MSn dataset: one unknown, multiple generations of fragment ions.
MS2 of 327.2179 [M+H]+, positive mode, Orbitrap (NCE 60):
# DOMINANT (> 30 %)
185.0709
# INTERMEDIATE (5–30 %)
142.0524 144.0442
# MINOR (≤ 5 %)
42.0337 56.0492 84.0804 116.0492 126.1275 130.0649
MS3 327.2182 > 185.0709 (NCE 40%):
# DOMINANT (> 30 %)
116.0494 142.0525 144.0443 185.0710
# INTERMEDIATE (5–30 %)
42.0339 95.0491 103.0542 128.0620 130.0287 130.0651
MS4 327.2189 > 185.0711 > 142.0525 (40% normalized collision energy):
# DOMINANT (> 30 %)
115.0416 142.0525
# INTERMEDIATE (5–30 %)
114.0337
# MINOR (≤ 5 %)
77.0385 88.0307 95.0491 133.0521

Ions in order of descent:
C19H27N4O+ -(C8H18N2)-> C11H9N2O+ -(C2H3O)-> C9H6N2+
{"formula": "C19H26N4O", "smiles": "C(=O)(NC1CCN(C(C)C)CC1)c1cn(C)nc1-c1ccccc1"}
